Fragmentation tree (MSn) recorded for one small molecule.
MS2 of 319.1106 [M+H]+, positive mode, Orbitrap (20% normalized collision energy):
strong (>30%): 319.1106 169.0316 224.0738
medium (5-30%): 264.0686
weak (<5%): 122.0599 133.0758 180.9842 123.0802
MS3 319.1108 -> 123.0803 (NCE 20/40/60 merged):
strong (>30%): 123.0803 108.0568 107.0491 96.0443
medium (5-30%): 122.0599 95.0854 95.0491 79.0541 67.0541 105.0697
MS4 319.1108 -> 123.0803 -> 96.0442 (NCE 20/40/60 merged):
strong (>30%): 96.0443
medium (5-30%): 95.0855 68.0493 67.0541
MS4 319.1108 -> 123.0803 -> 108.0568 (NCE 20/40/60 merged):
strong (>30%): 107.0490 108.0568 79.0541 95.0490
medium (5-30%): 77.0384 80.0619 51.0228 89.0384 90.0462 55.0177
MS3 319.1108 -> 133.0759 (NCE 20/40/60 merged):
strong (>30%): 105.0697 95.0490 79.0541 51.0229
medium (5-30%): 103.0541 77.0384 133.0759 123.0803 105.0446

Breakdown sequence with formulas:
C16H19N2O3S+ -(C8H10O3S)-> C8H9N2+
Formula	C16H18N2O3S
Smiles	Cc1ccc(S(=O)(=O)N2CC(Oc3cccnc3)C2)cc1C
Name	3-{[1-(3,4-dimethylbenzenesulfonyl)azetidin-3-yl]oxy}pyridine
